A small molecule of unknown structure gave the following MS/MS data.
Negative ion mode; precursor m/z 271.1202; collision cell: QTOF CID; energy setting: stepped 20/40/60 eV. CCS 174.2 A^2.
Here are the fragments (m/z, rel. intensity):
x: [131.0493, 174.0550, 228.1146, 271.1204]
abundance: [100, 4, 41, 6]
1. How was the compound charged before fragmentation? [M-H]-
2. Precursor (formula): C14H15N4O2-
3. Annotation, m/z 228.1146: C13H14N3O-
4. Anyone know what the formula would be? C14H16N4O2
5. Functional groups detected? urea; benzene ring
6. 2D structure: CC(c1nc(-c2ccc(NC(N)=O)cc2)no1)C1CC1
